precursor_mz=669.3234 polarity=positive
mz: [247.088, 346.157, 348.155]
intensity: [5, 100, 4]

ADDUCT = [2M+Na]+
FORMULA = C16H25N3O2S
FRAGMENTS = 247.088 C11H16N2NaOS+
SMILES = CC(C)CNC(=O)N1CCCC(CC(=O)Nc2ccsc2)C1
INSTRUMENT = Bruker timsTOF Pro 2
COLLISION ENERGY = 60 eV
CCS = 251.6
